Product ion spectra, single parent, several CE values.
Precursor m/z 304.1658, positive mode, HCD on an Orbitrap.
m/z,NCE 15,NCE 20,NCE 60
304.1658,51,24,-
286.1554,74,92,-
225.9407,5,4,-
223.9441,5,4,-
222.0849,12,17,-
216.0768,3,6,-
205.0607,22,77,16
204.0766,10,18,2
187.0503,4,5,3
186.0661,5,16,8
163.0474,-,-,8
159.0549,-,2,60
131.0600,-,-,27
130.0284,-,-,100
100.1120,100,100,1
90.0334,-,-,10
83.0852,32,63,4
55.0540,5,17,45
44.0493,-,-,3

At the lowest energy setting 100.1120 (C6H14N+) is the base peak; at the highest, 130.0284 (C8H4NO+) is.
ADDUCT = [M+H]+
FORMULA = C16H21N3O3
SMILES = CCC(C)C(CO)NC(=O)c1nn(C)c(=O)c2ccccc12
